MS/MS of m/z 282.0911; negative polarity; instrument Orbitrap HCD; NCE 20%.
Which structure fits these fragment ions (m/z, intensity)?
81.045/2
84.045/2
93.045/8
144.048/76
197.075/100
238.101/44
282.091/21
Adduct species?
[M-H]-
Which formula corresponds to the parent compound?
C12H17N3O3S
Peak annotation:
238.101 C11H16N3OS-; 144.048 C6H10NOS-; 93.045 C5H5N2-
Neutral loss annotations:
CO2 (carbon dioxide) to 238.101
Structure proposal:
O=C(O)c1cc(CCNC(=O)C2CCSCC2)[nH]n1
